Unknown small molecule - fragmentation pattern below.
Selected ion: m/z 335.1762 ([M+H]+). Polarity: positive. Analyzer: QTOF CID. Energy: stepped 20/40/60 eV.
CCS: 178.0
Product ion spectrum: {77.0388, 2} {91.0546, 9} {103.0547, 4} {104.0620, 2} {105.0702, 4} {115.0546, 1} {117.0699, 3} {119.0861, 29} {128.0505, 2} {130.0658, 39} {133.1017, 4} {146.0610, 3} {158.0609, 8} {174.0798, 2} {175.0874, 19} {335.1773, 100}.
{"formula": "C21H22N2O2", "smiles": "CCc1ccc(CCC(=O)NCc2cc(=O)[nH]c3ccccc23)cc1"}
